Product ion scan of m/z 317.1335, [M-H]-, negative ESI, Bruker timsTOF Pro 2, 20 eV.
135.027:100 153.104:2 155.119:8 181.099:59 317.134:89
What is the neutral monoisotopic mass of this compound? 318.1402
Provide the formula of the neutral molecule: C17H22N2O2S
Which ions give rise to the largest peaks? 181.099 C9H13N2O2-, 155.119 C8H15N2O-, 135.027 C8H7S-
What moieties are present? amide; thioether; benzene ring
Which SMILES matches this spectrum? CNC(=O)C1CCCCC1NC(=O)C1CSc2ccccc21
